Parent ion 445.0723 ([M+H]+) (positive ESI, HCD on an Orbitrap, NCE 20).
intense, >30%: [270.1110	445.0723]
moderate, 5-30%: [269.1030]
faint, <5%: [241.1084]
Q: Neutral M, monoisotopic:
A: 444.0659
Q: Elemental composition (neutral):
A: C20H17ClN4O4S
Q: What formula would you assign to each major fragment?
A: 269.1030 C14H13N4O2+
Q: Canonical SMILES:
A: c1ccc(Cl)c(S(=O)(=O)Nc2cc(-c3cn4nc(OC)ccc4n3)ccc2OC)c1
